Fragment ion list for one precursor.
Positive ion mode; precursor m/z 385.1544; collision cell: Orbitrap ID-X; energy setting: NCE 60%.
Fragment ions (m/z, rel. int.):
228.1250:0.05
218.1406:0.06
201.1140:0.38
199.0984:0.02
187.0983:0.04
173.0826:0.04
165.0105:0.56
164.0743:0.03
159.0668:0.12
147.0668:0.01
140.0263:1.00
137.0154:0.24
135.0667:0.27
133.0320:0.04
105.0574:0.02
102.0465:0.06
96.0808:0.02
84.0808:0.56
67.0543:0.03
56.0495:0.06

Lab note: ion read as [M+H]+, so M = 385.1544 - 1.0073 = 384.1471 Da.
formula_candidates=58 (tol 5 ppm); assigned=C19H21ClN6O; error=+1.5 ppm; rdbe=12
Explaining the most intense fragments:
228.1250 C12H14N5+, loss of C7H8ClNO
218.1406 C11H16N5+, loss of C8H6ClNO
201.1140 C11H13N4+, loss of C8H9ClN2O
173.0826 C9H9N4+, loss of C10H13ClN2O
159.0668 C8H7N4+, loss of C11H15ClN2O
140.0263 C7H7ClN+, loss of C12H15N5O
135.0667 C6H7N4+, loss of C13H15ClN2O
84.0808 C5H10N+, loss of C14H12ClN5O; tetrahydropyridinium (piperidine type)
56.0495 C3H6N+, loss of C16H16ClN5O
Pieces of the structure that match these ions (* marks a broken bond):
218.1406 *NC1CCCN(c2ncnc3[nH]ccc23)C1
201.1140 *C1CCCN(c2ncnc3[nH]ccc23)C1
140.0263 *CNc1cccc(Cl)c1
135.0667 *N(*)c1ncnc2[nH]ccc12
The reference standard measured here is BTK IN-1, C19H21ClN6O, O=C(CNc1cccc(Cl)c1)NC1CCCN(c2ncnc3[nH]ccc23)C1.
